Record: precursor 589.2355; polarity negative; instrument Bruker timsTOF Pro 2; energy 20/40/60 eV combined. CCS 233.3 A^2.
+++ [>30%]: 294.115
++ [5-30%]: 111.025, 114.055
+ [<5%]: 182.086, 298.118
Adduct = [2M-H]-
Formula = C15H18FNO4
Fragments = 294.115 C15H17FNO4-, 114.055 C5H8NO2-, 111.025 C6H4FO-
Rdbe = 7
Smiles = O=C(O)C1CCCN1C(=O)CCCOc1ccccc1F
